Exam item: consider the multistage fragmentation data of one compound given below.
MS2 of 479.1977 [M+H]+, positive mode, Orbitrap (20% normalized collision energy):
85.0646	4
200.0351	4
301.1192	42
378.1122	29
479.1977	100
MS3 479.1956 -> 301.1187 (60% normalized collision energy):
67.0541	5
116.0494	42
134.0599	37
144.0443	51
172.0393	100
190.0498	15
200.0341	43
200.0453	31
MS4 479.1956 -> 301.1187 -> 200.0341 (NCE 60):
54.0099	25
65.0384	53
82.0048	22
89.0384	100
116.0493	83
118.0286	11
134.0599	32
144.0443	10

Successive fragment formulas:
C30H27N2O4+ -(C14H10)-> C16H17N2O4+ -(C5H11NO)-> C11H6NO3+
Question: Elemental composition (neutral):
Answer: C30H26N2O4
Question: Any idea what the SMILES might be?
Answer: C12c3ccccc3C(c3ccccc31)C1C(=O)N(c3cccc(C(=O)NCC4CCCO4)c3)C(=O)C21
